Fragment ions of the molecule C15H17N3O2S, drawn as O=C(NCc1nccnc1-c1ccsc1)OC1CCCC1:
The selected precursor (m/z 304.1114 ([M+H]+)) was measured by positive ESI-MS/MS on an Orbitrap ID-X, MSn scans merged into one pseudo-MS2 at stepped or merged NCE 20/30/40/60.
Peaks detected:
"304.1113","5" C15H18N3O2S+
"236.0486","18" C10H10N3O2S+
"192.0588","79" C9H10N3S+
"175.0325","100" C9H7N2S+
"174.0247","3" C9H6N2S+
"152.0164","16"
"148.0215","4"
"142.0525","2"
"134.0058","10"
"131.0603","14"
"122.0058","4"
"121.0106","4"
"104.0494","3"
"97.0106","16"
"90.0337","3"
